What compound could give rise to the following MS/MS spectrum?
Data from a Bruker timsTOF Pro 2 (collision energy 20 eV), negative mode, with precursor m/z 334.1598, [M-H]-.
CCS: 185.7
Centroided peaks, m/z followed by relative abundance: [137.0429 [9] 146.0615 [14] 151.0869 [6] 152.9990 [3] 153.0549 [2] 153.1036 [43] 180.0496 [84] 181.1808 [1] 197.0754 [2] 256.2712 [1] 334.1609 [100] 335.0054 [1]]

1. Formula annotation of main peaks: 180.0496 C9H10NOS-; 153.1036 C8H13N2O-; 151.0869 C8H11N2O-; 137.0429 C8H9S-
2. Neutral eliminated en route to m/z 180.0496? C8H14N2O
3. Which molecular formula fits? C17H25N3O2S
4. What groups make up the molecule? lactam, urea, piperidine, thiophene
5. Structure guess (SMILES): CCC(NC(=O)N1CCCC2C(=O)N(C)CC21)c1csc(C)c1
